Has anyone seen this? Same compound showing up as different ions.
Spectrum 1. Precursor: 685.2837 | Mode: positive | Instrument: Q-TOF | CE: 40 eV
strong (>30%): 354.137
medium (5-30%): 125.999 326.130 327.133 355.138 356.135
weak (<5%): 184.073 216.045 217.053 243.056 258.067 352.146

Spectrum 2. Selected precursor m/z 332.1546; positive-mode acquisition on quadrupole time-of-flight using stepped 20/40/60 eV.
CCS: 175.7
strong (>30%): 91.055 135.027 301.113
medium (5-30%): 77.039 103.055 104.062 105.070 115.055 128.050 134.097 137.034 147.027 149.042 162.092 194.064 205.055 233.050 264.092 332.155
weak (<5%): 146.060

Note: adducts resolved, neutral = 331.1472 from 685.2837 as [2M+Na]+, 331.1473 from 332.1546 as [M+H]+.
{"formula": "C16H21N5OS", "fragments": "from the [M+H]+ precursor, 301.113 C15H17N4OS+, 264.092 C11H14N5OS+, 135.027 C8H7S+, 134.097 C9H12N+, 91.055 C7H7+", "smiles": "c1cccc(CC(Sc2nnnn2C2CCCC2)C(=O)NC)c1"}
